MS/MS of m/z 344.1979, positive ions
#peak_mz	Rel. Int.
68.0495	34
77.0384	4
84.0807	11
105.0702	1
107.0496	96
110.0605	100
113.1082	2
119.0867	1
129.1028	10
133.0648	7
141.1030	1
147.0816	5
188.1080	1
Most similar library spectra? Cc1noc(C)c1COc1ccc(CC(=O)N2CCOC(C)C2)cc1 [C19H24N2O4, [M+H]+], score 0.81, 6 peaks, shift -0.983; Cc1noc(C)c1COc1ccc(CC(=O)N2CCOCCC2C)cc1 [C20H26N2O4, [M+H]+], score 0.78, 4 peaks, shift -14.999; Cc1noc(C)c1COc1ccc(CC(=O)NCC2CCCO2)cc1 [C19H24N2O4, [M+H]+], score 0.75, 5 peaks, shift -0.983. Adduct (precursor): [M+H]+. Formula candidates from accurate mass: C19H25N3O3 (+3.0 ppm), C14H31FNO5P (-5.1 ppm), C12H22FN9O2 (+7.5 ppm); 39 CHNOPSFCl formulas within 10 ppm. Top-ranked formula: C19H25N3O3. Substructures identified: lactam; secondary amine; benzene ring. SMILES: Cc1noc(C)c1COc1ccc(CNC2CCCCNC2=O)cc1. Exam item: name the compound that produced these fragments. 3-[({4-[(3,5-dimethyl-1,2-oxazol-4-yl)methoxy]phenyl}methyl)amino]azepan-2-one. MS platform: Bruker timsTOF Pro 2. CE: 40 eV. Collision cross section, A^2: 176.3.
